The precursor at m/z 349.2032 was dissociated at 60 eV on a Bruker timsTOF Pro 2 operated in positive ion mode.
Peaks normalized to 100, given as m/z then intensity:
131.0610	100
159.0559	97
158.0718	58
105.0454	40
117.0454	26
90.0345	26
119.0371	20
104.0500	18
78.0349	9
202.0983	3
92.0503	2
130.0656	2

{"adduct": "[M+H]+", "formula": "C21H24N4O", "groups": "amide; secondary amine; benzene ring; pyridine; piperazine; imidazole", "name": "2-(4-ethylphenyl)-1-{3-methylimidazo[1,5-a]pyridine-1-carbonyl}piperazine", "smiles": "C1CN(C(=O)c2nc(C)n3ccccc23)C(c2ccc(CC)cc2)CN1"}
